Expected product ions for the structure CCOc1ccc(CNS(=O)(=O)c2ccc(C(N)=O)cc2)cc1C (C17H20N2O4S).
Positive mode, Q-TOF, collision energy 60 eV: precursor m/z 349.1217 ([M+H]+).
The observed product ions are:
Dominant [>30%]: [121.065, 103.018]
Intermediate [5-30%]: [77.039, 75.023, 91.054]
Minor [<5%]: [92.050, 120.045, 149.096]
Collision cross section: 172.6
